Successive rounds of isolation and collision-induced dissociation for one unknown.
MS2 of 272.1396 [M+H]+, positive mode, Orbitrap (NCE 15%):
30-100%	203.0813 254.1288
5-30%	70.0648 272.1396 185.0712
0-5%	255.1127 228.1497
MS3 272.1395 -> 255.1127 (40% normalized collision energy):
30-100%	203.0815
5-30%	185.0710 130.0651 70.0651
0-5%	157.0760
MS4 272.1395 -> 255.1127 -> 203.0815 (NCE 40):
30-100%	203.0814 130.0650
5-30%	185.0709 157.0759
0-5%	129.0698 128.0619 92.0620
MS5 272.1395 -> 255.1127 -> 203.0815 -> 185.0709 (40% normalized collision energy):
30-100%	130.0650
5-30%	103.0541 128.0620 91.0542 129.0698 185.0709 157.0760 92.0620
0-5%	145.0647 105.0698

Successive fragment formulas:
C15H18N3O2+ -(H3N)-> C15H15N2O2+ -(C4H4)-> C11H11N2O2+ -(H2O)-> C11H9N2O+
Question: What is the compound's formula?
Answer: C15H17N3O2
Question: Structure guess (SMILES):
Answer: Cc1ccc(-c2cc(C(=O)NC3(CO)CC3)[nH]n2)cc1
